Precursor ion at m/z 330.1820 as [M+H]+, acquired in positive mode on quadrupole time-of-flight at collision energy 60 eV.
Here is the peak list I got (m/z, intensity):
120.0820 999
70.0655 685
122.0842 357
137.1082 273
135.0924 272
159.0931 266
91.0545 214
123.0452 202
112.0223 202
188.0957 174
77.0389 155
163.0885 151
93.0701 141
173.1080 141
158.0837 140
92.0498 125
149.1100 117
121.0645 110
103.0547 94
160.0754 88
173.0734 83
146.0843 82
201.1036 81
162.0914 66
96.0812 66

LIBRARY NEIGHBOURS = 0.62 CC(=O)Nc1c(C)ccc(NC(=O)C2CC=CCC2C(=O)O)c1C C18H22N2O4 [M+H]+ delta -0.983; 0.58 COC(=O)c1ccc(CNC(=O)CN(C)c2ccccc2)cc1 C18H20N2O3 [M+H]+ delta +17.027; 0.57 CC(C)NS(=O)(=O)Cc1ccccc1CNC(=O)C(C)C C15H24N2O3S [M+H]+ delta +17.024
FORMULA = C18H23N3O3
DIAGNOSTIC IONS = 77.0389 = phenyl, 70.0655 = pyrrolinium (proline/pyrrolidine immonium)
SMILES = c1cc(C)c(NC(C)=O)c(C)c1NC(=O)C1CC(=O)N(C2CC2)C1
NAME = 1-cyclopropyl-N-(3-acetamido-2,4-dimethylphenyl)-5-oxopyrrolidine-3-carboxamide
